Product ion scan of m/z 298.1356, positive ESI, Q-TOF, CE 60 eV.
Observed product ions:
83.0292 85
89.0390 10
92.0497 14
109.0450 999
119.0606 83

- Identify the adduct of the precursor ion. [M+H]+
- Proposed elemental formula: C17H16FN3O
- Putative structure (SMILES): O=C(Cc1ccccc1F)NCCn1cnc2ccccc21
